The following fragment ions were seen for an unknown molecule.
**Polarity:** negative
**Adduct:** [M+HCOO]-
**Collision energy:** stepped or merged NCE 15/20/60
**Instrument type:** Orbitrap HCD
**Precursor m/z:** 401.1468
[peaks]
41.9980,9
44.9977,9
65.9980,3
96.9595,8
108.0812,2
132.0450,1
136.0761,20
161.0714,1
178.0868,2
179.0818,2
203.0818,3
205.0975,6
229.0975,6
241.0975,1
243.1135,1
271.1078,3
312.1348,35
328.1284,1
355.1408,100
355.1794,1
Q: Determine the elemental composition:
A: C18H20N4O4
Q: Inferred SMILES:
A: CC(C)c1cc(C(=O)N2CC3CC2C3c2ocnc2C(N)=O)cc(=O)[nH]1
